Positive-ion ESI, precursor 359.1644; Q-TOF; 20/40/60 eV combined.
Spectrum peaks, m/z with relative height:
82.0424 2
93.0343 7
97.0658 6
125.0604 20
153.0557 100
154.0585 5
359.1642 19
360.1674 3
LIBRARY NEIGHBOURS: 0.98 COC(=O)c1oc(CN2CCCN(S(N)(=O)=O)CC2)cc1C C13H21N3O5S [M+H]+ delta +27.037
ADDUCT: [M+H]+
CANDIDATE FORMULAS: C11H21F3N6O4 (-1.4 ppm), C16H26N2O5S (+2.5 ppm), C14H28FO7P (+4.1 ppm), C12H20ClFN10 (+7.3 ppm), C15H29F2O3PS (+7.9 ppm); 74 CHNOPSFCl formulas within 10 ppm
FORMULA: C16H26N2O5S
FRAGMENTS: 153.0557 C8H9O3+; 125.0604 C7H9O2+; 93.0343 C6H5O+
SMILES: CCCS(=O)(=O)NC1CCN(Cc2cc(C)c(C(=O)OC)o2)CC1
NAME: methyl 3-methyl-5-{[4-(propane-1-sulfonamido)piperidin-1-yl]methyl}furan-2-carboxylate
